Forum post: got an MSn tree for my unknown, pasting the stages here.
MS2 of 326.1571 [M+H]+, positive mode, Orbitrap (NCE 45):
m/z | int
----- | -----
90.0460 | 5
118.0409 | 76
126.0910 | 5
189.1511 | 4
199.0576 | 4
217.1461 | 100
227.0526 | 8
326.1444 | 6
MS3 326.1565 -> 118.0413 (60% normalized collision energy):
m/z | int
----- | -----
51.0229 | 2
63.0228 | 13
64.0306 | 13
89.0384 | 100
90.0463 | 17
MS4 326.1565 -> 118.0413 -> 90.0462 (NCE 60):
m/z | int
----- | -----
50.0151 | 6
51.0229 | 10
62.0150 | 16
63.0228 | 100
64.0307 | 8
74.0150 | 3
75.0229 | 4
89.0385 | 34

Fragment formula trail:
C20H24NOS+ -(C12H18NS)-> C8H6O+ -(CO)-> C7H6+
1. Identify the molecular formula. C20H23NOS
2. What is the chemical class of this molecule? Benzoic acids and derivatives
3. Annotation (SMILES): O=C(c1ccc(CSc2ccccc2)cc1)N1CCCCCC1
